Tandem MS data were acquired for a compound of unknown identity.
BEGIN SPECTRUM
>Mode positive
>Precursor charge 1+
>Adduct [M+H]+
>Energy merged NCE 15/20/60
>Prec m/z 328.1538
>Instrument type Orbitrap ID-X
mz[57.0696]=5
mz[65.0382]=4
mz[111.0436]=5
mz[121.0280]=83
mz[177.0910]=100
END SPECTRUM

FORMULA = C19H21NO4
SMILES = COC(=O)c1ccccc1NC(=O)c1ccc(OCC(C)C)cc1
